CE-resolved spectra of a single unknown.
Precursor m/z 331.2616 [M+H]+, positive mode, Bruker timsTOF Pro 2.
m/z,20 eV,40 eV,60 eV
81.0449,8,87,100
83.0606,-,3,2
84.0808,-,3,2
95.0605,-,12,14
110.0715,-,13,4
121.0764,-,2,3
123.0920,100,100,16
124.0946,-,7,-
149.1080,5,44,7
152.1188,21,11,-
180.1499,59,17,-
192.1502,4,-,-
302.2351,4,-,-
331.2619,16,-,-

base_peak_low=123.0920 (C7H11N2+); base_peak_high=81.0449 (C4H5N2+)
- Which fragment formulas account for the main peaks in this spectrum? 180.1499 C10H18N3+; 152.1188 C8H14N3+; 149.1080 C9H13N2+; 123.0920 C7H11N2+; 110.0715 C5H8N3+; 95.0605 C5H7N2+; 81.0449 C4H5N2+
- What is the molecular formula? C18H30N6
- Give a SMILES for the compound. CC(C)n1cc(CNCC2CCCN(C)C2c2ccnn2C)cn1
